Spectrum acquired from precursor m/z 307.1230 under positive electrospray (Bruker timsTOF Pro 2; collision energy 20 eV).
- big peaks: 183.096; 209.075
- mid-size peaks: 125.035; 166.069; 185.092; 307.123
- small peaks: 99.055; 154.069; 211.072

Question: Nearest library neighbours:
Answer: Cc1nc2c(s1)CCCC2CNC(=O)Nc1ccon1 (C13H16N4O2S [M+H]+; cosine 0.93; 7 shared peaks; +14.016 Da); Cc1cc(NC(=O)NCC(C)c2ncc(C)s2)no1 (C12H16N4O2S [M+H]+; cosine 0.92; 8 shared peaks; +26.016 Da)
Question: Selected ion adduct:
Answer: [M+H]+
Question: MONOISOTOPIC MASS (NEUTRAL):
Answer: 306.1150
Question: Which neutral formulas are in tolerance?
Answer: C9H21F3N4S2 (-0.8 ppm), C12H12F2N8 (+1.4 ppm), C14H18N4O2S (+2.2 ppm), C12H20FN2O4P (+4.1 ppm), C8H20F2N4O4S (-5.3 ppm); 41 CHNOPSFCl formulas within 10 ppm
Question: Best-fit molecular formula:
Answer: C14H18N4O2S
Question: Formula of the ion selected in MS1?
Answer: C14H19N4O2S+
Question: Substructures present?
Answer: urea, thiazole
Question: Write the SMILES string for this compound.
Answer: Cc1cc(NC(=O)NCC2CCCc3sc(C)nc32)no1
